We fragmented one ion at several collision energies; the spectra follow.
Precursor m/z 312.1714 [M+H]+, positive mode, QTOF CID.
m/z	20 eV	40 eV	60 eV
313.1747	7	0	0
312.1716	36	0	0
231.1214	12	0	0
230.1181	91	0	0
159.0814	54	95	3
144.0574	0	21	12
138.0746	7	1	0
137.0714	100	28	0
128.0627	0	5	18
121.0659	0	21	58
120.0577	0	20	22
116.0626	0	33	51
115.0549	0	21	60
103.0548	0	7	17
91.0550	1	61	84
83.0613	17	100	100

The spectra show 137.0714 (C7H9N2O+) as the strongest signal at low energy, with 83.0613 (C4H7N2+) taking its place at high energy.
Annotate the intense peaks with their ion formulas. 230.1181 C14H16NO2+; 159.0814 C11H11O+; 144.0574 C8H6N3+; 137.0714 C7H9N2O+; 128.0627 C10H8+; 121.0659 C8H9O+; 120.0577 C6H6N3+; 116.0626 C9H8+
Formula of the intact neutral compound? C18H21N3O2
2D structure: C#CCOc1ccc(CCNC(=O)CCn2cc(C)cn2)cc1
